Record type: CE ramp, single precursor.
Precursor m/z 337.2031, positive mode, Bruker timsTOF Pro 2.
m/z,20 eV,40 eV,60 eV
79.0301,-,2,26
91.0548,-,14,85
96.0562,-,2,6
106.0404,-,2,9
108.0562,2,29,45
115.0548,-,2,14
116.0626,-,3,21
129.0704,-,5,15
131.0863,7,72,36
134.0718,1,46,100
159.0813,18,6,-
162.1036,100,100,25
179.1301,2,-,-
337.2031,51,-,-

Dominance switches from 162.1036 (C9H12N3+) to 134.0718 (C7H8N3+) across the collision energy range.
{"adduct": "[M+H]+", "fragments": "162.1036 C9H12N3+, 159.0813 C11H11O+, 134.0718 C7H8N3+, 131.0863 C10H11+, 129.0704 C10H9+, 116.0626 C9H8+, 115.0548 C9H7+, 108.0562 C5H6N3+", "formula": "C20H24N4O", "smiles": "N(C(=O)c1ccccc1C1(C)CC1)C1CCCN(c2ncccn2)C1"}
